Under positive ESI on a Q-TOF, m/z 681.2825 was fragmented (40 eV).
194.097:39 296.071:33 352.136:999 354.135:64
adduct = [2M+Na]+
formula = C16H24FNO3S
smiles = CC(C(=O)N(CCS(C)(=O)=O)C(C)(C)C)c1cccc(F)c1
